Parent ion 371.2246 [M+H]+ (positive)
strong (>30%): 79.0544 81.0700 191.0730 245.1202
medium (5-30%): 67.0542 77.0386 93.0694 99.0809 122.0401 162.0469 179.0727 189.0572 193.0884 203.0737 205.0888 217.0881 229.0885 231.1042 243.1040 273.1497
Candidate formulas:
C21H27FN4O (+1.2 ppm), C15H29F3N4O3 (-5.0 ppm), C18H33F3O2S (+5.4 ppm), C16H34O9 (-8.0 ppm), C19H37Cl2FO (-8.7 ppm); 47 CHNOPSFCl formulas within 10 ppm
Formula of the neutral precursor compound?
C21H27FN4O
Which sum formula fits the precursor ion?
C21H28FN4O+
Assigned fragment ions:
191.0730 C9H8FN4+; 81.0700 C6H9+; 79.0544 C6H7+
Any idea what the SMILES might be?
Fc1ccccc1-c1nnc(N2CCCC3(CC3)C2)n1CC1CCCCO1
Proposed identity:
5-[5-(2-fluorophenyl)-4-[(oxan-2-yl)methyl]-4H-1,2,4-triazol-3-yl]-5-azaspiro[2.5]octane
Which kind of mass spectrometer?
Bruker timsTOF Pro 2
CE:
60 eV
CCS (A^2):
185.6
